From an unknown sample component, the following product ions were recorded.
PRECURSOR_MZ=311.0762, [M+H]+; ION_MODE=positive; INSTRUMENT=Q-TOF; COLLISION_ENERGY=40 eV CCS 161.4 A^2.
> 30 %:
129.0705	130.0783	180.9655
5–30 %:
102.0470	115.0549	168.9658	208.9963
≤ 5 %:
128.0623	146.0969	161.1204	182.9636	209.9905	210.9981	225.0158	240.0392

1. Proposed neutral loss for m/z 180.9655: C6H14N2O
2. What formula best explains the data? C14H19BrN2O
3. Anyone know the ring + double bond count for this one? 6
4. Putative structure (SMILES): Brc1ccc(C2(CN(C)C(=O)C(C)N)CC2)cc1
5. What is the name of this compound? (2R)-2-amino-N-{[1-(4-bromophenyl)cyclopropyl]methyl}-N-methylpropanamide
